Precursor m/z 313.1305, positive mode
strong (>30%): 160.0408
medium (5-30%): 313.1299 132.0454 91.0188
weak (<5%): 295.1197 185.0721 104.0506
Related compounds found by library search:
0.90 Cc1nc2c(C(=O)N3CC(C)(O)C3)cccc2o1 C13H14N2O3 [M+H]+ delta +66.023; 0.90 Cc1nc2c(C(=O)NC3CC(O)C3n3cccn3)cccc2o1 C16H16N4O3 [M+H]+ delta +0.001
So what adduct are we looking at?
[M+H]+
Molecule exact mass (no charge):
312.1222
Which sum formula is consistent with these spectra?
C16H16N4O3
Which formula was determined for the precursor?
C16H17N4O3+
Annotated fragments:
160.0408 C9H6NO2+; 132.0454 C8H6NO+; 104.0506 C7H6N+
Single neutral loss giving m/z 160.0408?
C7H11N3O
rdbe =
11
Compound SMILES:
c1(C(=O)NC2CC(O)C2n2cccn2)ccc2oc(C)nc2c1
Structure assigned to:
N-[(1S,2R,3R)-3-hydroxy-2-(1H-pyrazol-1-yl)cyclobutyl]-2-methyl-1,3-benzoxazole-5-carboxamide
Instrument:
Bruker timsTOF Pro 2
Which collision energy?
20/40/60 eV combined
Collision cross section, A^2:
174.1
